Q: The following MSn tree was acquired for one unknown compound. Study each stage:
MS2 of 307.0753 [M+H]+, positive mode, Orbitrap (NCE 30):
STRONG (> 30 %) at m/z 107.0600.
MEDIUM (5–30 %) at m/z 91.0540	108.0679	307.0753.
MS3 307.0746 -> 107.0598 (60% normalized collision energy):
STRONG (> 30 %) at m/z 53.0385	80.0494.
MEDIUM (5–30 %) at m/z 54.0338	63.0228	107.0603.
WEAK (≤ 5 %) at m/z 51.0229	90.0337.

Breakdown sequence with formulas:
C14H15N2O4S+ -(C8H8O4S)-> C6H7N2+
Q: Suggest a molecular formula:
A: C14H14N2O4S
Q: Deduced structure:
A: Nc1ccc(NS(=O)(=O)c2ccc3c(c2)OCCO3)cc1
Q: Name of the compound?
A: N-(4-aminophenyl)-2,3-dihydro-1,4-benzodioxine-6-sulfonamide
